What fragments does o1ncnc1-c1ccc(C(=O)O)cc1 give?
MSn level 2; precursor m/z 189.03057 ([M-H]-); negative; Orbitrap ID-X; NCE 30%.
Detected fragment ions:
{"msms": [[41.99838, 27], [102.03508, 6], [145.04109, 100, "C8H5N2O-"], [189.03116, 19, "C9H5N2O3-"]]}
